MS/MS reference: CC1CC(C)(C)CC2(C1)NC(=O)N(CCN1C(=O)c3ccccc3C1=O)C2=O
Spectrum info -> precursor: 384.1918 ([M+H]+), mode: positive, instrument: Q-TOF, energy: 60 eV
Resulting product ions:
81.0706 34 C6H9+
83.0861 29 C6H11+
95.0861 9 C7H11+
123.1177 30 C9H15+
127.0874 13 C6H11N2O+
129.0342 9 C9H5O+
130.0295 18 C8H4NO+
140.1444 17 C9H18N+
147.0447 23 C9H7O2+
174.0560 31 C10H8NO2+
194.1557 12 C12H20NO+
209.1658 100 C12H21N2O+
CCS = 194.9
